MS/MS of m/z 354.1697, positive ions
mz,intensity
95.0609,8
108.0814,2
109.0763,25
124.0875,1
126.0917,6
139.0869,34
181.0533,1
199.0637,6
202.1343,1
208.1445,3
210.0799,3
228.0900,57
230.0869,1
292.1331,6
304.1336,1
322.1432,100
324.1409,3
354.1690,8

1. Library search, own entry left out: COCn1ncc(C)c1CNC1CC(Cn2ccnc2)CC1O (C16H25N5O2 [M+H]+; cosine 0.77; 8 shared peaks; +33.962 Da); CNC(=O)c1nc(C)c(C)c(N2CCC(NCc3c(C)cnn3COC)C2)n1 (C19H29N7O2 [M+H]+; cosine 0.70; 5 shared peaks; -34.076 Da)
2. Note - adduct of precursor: [M+H]+
3. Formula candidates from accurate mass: C16H24ClN5O2 (+1.6 ppm), C15H24N5O3P (+2.1 ppm), C15H32NO2PS2 (+3.4 ppm), C12H22F3N7S (+4.2 ppm), C17H19N7O2 (+6.8 ppm); 51 CHNOPSFCl formulas within 10 ppm
4. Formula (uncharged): C16H24ClN5O2
5. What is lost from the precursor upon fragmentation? CH4O (methanol) to 322.1432
6. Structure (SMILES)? COCn1ncc(C)c1CNC1CC(Cn2cc(Cl)cn2)CC1O
7. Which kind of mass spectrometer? Bruker timsTOF Pro 2
8. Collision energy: 20 eV
9. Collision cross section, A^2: 179.6
